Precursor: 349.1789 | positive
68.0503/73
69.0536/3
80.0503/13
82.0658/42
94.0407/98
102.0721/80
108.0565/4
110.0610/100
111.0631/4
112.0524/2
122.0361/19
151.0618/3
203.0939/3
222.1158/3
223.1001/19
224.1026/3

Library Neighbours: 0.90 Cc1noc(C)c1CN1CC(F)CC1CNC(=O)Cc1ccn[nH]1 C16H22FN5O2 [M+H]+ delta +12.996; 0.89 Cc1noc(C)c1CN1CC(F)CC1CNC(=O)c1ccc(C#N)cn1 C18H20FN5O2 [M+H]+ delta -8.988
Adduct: [M+H]+
Neutral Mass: 348.1710
Candidate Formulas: C15H28N2O5S (-0.8 ppm), C16H21FN6O2 (+1.8 ppm), C17H30Cl2N2O (-5.4 ppm); 54 CHNOPSFCl formulas within 10 ppm
Formula: C16H21FN6O2
Precursor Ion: C16H22FN6O2+
Smiles: Cc1noc(C)c1CN1CC(F)CC1CNC(=O)c1nccnc1N
Instrument: Bruker timsTOF Pro 2
Collision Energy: 60 eV
Ccs: 177.6
